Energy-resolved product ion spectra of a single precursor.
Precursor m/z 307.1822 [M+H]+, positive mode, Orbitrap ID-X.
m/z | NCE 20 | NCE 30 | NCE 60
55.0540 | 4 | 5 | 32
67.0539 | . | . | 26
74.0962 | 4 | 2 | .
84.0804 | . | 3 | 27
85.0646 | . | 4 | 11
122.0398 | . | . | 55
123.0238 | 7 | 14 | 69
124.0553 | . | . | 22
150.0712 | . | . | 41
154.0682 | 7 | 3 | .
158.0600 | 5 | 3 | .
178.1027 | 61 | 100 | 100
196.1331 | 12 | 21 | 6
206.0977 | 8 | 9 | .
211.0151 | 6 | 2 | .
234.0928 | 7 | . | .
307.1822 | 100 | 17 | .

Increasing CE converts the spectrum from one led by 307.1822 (C17H24FN2O2+) to one led by 178.1027 (C11H13FN+).
Q: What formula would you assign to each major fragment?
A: 196.1331 C11H18NO2+; 178.1027 C11H13FN+; 150.0712 C9H9FN+; 124.0553 C7H7FN+; 122.0398 C7H5FN+; 85.0646 C5H9O+; 84.0804 C5H10N+; 67.0539 C5H7+
Q: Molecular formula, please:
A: C17H23FN2O2
Q: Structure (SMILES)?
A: O=C(NC1CCCN(c2ccccc2F)C1)C1CCOCC1
